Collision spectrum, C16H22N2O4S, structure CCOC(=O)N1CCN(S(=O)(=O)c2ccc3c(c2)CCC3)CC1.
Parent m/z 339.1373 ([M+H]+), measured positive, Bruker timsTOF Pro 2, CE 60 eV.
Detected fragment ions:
77.0385=0.46
79.0564=0.24
101.0378=0.35
103.0195=0.48
103.0544=0.32
105.0701=0.71
121.0301=0.77
128.0508=0.35
128.0543=0.65
129.0690=0.25
130.0663=0.40
147.0659=0.24
149.0218=1.00
149.0381=0.44
156.0832=0.72
174.0918=0.50
CCS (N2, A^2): 183.4
